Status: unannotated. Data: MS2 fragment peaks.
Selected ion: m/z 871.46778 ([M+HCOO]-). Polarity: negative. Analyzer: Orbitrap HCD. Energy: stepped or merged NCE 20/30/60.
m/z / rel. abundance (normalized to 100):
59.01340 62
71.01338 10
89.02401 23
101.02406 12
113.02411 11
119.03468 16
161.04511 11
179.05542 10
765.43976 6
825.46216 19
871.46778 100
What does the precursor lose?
CH2O2 (formic acid from the adduct) to 825.46216
What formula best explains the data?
C43H70O15
Class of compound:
Lipids and lipid-like molecules > Steroids and steroid derivatives > Steroidal glycosides
Structural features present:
ester, alcohol, glycoside, steroid-type tetracycle
Structure, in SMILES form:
CC(=O)OC1C(OC2CCC34CC35CCC3(C)C(C6(C)CCC(C(C)(C)O)O6)C(O)CC3(C)C5CC(OC3OC(CO)C(O)C(O)C3O)C4C2(C)C)OCC(O)C1O
So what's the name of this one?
Astragaloside II
